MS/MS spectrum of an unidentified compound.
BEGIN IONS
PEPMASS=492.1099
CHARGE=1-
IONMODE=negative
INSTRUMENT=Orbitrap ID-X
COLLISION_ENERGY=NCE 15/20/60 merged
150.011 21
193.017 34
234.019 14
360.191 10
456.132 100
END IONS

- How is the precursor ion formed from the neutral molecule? [M+Cl]-
- Formula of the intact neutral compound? C23H24ClN3O5
- Canonical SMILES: O=C(NC(Cc1ccccc1)C(O)C(=O)N1CC(O)C(O)C1)c1cc2cc(Cl)ccc2[nH]1
- Name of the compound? Ingliforib
